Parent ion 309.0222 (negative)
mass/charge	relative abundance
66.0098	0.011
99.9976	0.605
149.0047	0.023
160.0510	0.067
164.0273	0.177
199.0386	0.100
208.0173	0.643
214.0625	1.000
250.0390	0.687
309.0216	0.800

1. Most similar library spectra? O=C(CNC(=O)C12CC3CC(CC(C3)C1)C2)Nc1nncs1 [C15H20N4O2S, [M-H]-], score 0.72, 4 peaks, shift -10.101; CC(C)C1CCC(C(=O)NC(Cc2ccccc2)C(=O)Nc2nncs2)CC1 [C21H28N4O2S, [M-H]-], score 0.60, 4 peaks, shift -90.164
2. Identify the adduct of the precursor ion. [M-H]-
3. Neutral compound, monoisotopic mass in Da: 310.0291
4. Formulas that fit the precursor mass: C12H11ClN4O2S (+1.1 ppm), C11H16Cl2N2O2S (-4.8 ppm), C13H12ClN2O3P (+6.7 ppm), C12H7F5O4 (+9.8 ppm); 91 CHNOPSFCl formulas within 10 ppm
5. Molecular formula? C12H11ClN4O2S
6. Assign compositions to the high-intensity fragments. 208.0173 C10H7ClNO2-, 164.0273 C9H7ClN-, 99.9976 C2H2N3S-
7. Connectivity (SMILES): CC(NC(=O)c1ccccc1Cl)C(=O)Nc1nncs1
8. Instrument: Bruker timsTOF Pro 2
9. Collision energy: 20/40/60 eV combined
10. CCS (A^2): 170.8
